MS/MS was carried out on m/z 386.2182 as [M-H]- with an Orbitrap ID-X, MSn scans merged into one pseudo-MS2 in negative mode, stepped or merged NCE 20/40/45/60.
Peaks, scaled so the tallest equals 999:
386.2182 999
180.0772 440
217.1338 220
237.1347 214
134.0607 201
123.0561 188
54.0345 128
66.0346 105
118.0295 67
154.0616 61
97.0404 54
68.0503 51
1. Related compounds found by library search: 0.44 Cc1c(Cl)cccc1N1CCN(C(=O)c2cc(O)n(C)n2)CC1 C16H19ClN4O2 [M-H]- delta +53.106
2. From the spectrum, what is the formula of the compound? C20H29N5O3
3. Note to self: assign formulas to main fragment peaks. 237.1347 C11H17N4O2-; 217.1338 C13H17N2O-; 180.0772 C8H10N3O2-; 134.0607 C8H8NO-; 123.0561 C6H7N2O-
4. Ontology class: Piperazines
5. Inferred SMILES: COc1ccccc1N1CCN(CCCNc2cc(=O)n(C)c(=O)n2C)CC1
6. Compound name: urapidil
